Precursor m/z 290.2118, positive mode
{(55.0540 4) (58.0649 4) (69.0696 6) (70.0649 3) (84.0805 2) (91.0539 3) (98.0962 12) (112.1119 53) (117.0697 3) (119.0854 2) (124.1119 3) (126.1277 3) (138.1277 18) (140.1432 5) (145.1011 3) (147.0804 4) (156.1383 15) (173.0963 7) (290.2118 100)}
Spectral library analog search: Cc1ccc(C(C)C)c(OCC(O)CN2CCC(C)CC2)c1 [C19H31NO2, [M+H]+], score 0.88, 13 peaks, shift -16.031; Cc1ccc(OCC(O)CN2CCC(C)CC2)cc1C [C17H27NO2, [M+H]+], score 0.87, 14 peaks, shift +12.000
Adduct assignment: [M+H]+
Top-ranked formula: C18H27NO2
What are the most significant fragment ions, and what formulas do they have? 173.0963 C12H13O+, 156.1383 C9H18NO+, 138.1277 C9H16N+, 112.1119 C7H14N+, 98.0962 C6H12N+
Suggested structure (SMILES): CC1CCCN(CC(O)COc2ccc3c(c2)CCC3)C1
Instrument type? Orbitrap ID-X
Which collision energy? NCE 20/45/60 merged
